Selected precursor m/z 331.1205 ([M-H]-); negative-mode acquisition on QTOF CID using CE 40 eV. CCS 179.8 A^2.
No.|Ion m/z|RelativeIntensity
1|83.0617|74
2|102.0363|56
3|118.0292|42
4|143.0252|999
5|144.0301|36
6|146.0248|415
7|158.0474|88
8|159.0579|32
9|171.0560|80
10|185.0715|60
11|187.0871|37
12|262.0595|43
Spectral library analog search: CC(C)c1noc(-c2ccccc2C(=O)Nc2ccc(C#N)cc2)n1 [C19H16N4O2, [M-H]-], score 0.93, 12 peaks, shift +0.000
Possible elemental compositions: C12H21F4N2O2P (+0.3 ppm), C12H16N10S (-0.7 ppm), C19H16N4O2 (+1.4 ppm), C12H22F2O8 (-1.5 ppm); 66 CHNOPSFCl formulas within 10 ppm
Which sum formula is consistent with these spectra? C19H16N4O2
Proposed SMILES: CC(C)c1noc(-c2ccccc2C(=O)Nc2cccc(C#N)c2)n1
